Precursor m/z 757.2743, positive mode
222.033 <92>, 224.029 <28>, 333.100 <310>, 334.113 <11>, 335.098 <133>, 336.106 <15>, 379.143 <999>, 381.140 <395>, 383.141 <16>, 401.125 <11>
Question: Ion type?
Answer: [2M+H]+
Question: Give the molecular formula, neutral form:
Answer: C19H23ClN2O4
Question: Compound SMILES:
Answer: CCOC(=O)C1CCCN(C(=O)c2ccc(Cl)c(N3CCCC3=O)c2)C1
Question: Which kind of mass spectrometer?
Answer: Bruker timsTOF Pro 2
Question: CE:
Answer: 40 eV
Question: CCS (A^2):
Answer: 266.3
